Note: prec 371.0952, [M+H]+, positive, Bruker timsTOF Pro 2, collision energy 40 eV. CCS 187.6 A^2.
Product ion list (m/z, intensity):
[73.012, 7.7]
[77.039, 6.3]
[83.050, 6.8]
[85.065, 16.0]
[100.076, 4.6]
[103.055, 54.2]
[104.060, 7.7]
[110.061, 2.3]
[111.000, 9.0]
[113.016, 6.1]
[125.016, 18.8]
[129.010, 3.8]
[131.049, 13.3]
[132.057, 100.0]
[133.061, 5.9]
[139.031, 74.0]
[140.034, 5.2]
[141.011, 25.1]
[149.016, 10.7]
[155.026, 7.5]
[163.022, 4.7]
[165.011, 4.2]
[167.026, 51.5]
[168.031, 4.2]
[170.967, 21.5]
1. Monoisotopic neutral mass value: 370.0866
2. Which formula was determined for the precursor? C15H20ClN4O3S+
3. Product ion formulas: 167.026 C9H8ClO+, 141.011 C7H6ClO+, 139.031 C8H8Cl+, 125.016 C7H6Cl+, 103.055 C8H7+
4. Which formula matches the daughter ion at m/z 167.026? C9H8ClO+
5. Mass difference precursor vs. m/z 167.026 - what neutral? C6H12N4O2S
6. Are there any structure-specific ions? 125.016 = chlorobenzyl
7. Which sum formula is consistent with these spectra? C15H19ClN4O3S
8. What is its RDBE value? 8
9. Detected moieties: alcohol; thioether; benzene ring; aryl chloride
10. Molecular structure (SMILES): OC(COc1ccc(Cl)cc1)CSc1nnnn1CC1CCCO1
